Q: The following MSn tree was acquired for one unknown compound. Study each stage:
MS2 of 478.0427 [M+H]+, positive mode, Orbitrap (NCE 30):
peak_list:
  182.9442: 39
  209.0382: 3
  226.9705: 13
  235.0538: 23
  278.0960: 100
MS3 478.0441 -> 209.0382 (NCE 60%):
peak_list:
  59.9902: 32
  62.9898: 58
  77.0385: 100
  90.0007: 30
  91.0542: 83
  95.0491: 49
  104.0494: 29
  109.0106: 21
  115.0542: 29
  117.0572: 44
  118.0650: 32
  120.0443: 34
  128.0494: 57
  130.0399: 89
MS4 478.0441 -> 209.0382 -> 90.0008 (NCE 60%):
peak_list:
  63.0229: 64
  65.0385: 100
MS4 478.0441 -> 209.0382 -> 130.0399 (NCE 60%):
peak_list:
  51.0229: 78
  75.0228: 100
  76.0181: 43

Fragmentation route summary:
C20H21BrN3O4S+ -(C11H12BrNO2)-> C9H9N2O2S+
formula: C20H20BrN3O4S
name: 2-[4-(1,1-dioxido-1,2-benzisothiazol-3-yl)-1-piperazinyl]ethyl 2-bromobenzoate
smiles: O=C(OCCN1CCN(C2=NS(=O)(=O)c3ccccc32)CC1)c1ccccc1Br
